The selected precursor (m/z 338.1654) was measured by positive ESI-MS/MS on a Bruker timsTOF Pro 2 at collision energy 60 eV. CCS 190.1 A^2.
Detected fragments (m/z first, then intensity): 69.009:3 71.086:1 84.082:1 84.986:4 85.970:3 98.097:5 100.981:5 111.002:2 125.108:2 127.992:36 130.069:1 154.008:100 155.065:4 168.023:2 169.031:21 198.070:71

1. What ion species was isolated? [M+H]+
2. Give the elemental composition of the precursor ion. C15H24N5O2S+
3. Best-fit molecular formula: C15H23N5O2S
4. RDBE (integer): 7
5. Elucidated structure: CCC(CC)c1nnc(NC(=O)N2CC(=O)N(CC3CC3)C2)s1
